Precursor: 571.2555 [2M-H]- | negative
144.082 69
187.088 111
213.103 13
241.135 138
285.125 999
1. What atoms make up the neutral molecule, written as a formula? C16H18N2O3
2. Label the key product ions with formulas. 285.125 C16H17N2O3-; 241.135 C15H17N2O-; 187.088 C11H11N2O-; 144.082 C10H10N-
3. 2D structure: CCn1cc(C(=O)N2CCC(C(=O)O)C2)c2ccccc21
4. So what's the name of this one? 1-(1-ethyl-1H-indole-3-carbonyl)pyrrolidine-3-carboxylic acid
5. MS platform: Bruker timsTOF Pro 2
6. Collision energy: stepped 20/40/60 eV
7. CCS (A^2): 229.2
